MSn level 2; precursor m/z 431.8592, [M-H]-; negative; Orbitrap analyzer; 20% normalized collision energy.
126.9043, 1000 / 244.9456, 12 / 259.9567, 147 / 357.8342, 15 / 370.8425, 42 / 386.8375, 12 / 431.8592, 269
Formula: C9H9I2NO3
Fragments: 370.8425 C8H5I2O-, 259.9567 C8H7INO-, 126.9043 I-
Diagnostic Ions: 126.9043 = iodide
Np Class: Amino acids and Peptides; Small peptides
Smiles: NC(Cc1cc(I)c(O)c(I)c1)C(=O)O
Name: 3,5-Diiodo-L-tyrosine
Main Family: Hominidae
